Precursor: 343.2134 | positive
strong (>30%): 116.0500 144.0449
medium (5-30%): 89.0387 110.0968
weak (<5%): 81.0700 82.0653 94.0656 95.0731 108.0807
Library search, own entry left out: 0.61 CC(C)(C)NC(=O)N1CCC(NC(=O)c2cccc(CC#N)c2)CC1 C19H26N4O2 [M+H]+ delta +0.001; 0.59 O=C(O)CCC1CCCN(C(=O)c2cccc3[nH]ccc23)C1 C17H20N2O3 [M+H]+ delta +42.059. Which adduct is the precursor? [M+H]+. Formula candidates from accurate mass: C19H26N4O2 (+1.6 ppm), C15H31FO7 (+2.2 ppm), C9H24F2N10O2 (+2.8 ppm), C11H30N6O4S (+3.5 ppm), C11H31ClN8S (-5.8 ppm); 33 CHNOPSFCl formulas within 10 ppm. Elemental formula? C19H26N4O2. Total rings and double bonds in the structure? 9. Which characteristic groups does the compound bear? amide; tertiary amine; nitrile; benzene ring; piperidine. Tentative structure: CN(C)C(=O)CN1CCC(CNC(=O)c2cccc(CC#N)c2)CC1. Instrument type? Bruker timsTOF Pro 2. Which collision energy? 60 eV. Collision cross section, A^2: 186.7.
